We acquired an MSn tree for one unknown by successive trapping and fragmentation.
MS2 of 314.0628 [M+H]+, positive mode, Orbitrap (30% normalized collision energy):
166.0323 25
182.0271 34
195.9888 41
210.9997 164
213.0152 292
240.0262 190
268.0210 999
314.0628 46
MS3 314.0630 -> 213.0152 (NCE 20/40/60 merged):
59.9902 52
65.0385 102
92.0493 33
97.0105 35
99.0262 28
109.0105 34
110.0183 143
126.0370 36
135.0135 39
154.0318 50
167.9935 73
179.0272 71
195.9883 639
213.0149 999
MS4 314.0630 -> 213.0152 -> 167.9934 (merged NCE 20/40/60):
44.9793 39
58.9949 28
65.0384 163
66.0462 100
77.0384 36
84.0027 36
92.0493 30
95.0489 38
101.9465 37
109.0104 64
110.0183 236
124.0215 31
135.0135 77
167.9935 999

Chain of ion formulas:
C12H16N3O3S2+ -(C4H7NO2)-> C8H9N2OS2+ -(CH3NO)-> C7H6NS2+
Give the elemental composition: C12H15N3O3S2. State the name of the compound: ethyl [(3-amino-5,6-dimethyl-4-oxo-3,4-dihydrothieno[2,3-d]pyrimidin-2-yl)sulfanyl]acetate. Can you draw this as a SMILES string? S(CC(=O)OCC)c1nc2sc(C)c(C)c2c(=O)n1N.
